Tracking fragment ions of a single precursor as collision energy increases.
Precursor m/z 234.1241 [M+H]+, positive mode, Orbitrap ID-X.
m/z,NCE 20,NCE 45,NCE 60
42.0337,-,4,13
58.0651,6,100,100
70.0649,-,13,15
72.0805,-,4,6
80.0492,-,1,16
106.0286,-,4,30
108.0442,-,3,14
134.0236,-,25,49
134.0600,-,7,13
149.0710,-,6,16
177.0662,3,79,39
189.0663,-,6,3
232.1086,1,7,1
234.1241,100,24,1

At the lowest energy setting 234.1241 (C12H16N3O2+) is the base peak; at the highest, 58.0651 (C3H8N+) is.
Peak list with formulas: 177.0662 C9H9N2O2+, 149.0710 C8H9N2O+, 134.0236 C7H4NO2+, 108.0442 C6H6NO+, 106.0286 C6H4NO+, 80.0492 C5H6N+, 70.0649 C4H8N+, 58.0651 C3H8N+. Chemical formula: C12H15N3O2. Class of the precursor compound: Organoheterocyclic compounds > Diazinanes > Piperazines. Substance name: Pardoprunox. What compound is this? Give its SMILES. CN1CCN(c2cccc3[nH]c(=O)oc23)CC1.
